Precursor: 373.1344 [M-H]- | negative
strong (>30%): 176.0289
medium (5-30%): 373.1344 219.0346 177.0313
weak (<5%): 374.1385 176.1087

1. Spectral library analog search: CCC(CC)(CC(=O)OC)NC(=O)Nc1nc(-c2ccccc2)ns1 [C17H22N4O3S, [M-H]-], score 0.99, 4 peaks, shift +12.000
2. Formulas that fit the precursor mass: C18H28ClO4P (+0.8 ppm), C18H22N4O3S (+1.1 ppm), C17H27ClN2O3S (-3.8 ppm), C23H22N2OS (-9.6 ppm); 104 CHNOPSFCl formulas within 10 ppm
3. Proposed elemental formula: C18H22N4O3S
4. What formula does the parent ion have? C18H21N4O3S-
5. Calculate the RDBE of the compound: 10
6. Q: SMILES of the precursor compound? COC(=O)CC1(NC(=O)Nc2nc(-c3ccccc3)ns2)CCCCC1
7. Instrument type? Bruker timsTOF Pro 2
8. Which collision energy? stepped 20/40/60 eV
9. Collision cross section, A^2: 195.8
